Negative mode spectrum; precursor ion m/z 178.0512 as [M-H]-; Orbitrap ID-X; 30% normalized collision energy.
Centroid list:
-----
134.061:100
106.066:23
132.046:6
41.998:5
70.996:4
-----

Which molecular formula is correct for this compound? C9H9NO3. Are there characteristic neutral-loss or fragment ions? 41.998 = cyanate. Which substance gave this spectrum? 6-cyclopropyl-2-oxo-1,2-dihydropyridine-4-carboxylic acid. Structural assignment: O=C(O)c1cc(C2CC2)[nH]c(=O)c1.
